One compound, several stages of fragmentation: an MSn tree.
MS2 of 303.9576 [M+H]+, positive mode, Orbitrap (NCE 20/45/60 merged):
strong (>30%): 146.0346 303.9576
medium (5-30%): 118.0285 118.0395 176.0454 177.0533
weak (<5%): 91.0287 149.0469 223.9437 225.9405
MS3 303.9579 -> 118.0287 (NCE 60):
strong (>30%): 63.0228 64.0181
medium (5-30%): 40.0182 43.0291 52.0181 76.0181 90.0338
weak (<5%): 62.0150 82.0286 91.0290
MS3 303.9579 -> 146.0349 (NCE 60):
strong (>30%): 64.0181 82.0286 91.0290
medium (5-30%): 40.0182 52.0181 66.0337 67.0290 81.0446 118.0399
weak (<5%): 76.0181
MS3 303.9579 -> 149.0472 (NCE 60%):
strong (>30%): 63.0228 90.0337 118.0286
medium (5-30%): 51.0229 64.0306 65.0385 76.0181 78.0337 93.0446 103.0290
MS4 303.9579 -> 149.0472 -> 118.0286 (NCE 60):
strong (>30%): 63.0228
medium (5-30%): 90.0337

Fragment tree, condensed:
C8H7IN3O2+ -(CH3IO)-> C7H4N3O+
So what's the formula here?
C8H6IN3O2
What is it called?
METHYL 3-IODO-1H-PYRAZOLO[3,4-B]PYRIDINE-5-CARBOXYLATE
Enter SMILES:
COC(=O)c1cnc2n[nH]c(I)c2c1
